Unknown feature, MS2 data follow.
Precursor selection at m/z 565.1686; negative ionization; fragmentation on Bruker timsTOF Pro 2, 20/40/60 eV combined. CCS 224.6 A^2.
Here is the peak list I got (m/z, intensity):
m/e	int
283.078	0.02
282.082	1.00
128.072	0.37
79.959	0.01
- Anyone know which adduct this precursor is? [2M-H]-
- Which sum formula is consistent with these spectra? C13H17NO4S
- Enter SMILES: O=C(O)C1CCN(S(=O)(=O)Cc2ccccc2)CC1
- Identified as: 1-phenylmethanesulfonylpiperidine-4-carboxylic acid
